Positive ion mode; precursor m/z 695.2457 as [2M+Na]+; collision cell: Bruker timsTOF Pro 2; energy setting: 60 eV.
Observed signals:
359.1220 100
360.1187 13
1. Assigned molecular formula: C14H19F3N2O4
